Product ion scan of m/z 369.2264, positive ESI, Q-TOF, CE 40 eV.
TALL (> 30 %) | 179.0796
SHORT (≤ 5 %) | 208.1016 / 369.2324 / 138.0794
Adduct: [M+Na]+
Formula: C19H30N4O2
Fragments: 179.0796 C7H12N2NaO2+
Smiles: CC(C)C(=O)NCCNC(=O)N1CCC(N(C)c2ccccc2)CC1
Name: 2-methyl-N-[2-({4-[methyl(phenyl)amino]piperidine-1-carbonyl}amino)ethyl]propanamide
